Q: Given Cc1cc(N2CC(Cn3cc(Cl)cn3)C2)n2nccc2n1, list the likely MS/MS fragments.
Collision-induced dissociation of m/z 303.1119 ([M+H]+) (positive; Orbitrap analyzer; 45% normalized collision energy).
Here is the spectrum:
108.0555 [7] 115.0056 [24] [C4H4ClN2+] 119.0602 [11] [C7H7N2+] 120.0681 [4] [C7H8N2+] 128.0261 [6] [C6H7ClN+] 133.0758 [3] 134.0712 [6] [C7H8N3+] 149.0820 [5] [C7H9N4+] 155.0369 [100] [C7H8ClN2+] 160.0868 [11] [C9H10N3+] 161.0821 [93] [C8H9N4+] 174.1025 [5] 184.0870 [5] [C11H10N3+] 186.0900 [5] [C10H10N4+] 201.1134 [73] [C11H13N4+] 303.1121 [32] [C14H16ClN6+]
